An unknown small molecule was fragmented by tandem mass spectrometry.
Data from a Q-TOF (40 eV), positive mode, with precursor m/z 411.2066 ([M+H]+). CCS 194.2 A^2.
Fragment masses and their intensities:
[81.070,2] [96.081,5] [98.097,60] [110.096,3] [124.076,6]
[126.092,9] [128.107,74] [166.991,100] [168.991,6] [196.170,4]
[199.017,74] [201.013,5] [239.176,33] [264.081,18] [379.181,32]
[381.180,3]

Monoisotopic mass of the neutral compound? 410.1988
Give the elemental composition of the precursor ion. C19H31N4O4S+
List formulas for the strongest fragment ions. 199.017 C7H7N2O3S+, 166.991 C6H3N2O2S+, 128.107 C7H14NO+
Which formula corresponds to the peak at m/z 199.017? C7H7N2O3S+
What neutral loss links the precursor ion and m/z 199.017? C12H24N2O
Anyone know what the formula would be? C19H30N4O4S
Index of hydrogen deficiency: 7
Detected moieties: ester; methoxy; tertiary amine; urea; piperidine; morpholine
Structure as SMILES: O=C(Nc1snc(C)c1C(=O)OC)N1CCC(CN2CC(C)OC(C)C2)CC1
